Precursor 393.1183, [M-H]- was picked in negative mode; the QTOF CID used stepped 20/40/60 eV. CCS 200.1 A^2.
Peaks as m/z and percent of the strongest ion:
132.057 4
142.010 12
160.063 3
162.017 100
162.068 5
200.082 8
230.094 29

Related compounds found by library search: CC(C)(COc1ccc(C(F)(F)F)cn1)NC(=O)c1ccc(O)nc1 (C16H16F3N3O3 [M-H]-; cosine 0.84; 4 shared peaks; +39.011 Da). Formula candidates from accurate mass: C10H28Cl2N8S2 (+0.1 ppm), C18H17F3N4O3 (+0.8 ppm), C12H18F3N8O2P (+3.4 ppm), C19H26Cl2F2O2 (-5.6 ppm); 161 CHNOPSFCl formulas within 10 ppm. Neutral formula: C18H17F3N4O3. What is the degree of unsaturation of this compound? 11. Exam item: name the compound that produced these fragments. 2-cyclopropaneamido-N-(2-{[3-(trifluoromethyl)pyridin-2-yl]oxy}ethyl)pyridine-4-carboxamide. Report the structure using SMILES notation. O=C(NCCOc1ncccc1C(F)(F)F)c1ccnc(NC(=O)C2CC2)c1.
